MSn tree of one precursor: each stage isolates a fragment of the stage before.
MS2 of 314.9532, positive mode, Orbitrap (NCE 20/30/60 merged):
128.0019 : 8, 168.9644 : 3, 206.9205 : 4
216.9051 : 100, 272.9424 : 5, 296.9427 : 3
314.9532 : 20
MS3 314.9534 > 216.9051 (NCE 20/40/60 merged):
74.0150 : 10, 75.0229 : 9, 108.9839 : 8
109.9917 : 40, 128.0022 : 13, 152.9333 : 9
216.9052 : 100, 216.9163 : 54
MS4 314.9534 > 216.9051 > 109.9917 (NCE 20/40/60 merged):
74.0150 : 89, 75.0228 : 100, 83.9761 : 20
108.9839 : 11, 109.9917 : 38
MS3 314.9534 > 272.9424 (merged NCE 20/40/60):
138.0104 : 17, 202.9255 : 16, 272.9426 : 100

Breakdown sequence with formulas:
C11H9BrClN2O2+ -(C4H6N2O)-> C7H3BrClO+ -(CBrO)-> C6H3Cl+
C11H9BrClN2O2+ -(C2H2O)-> C9H7BrClN2O+
1. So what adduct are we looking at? [M+H]+
2. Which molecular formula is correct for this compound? C11H8BrClN2O2
3. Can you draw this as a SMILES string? Cc1cc(NC(=O)c2cc(Br)ccc2Cl)no1
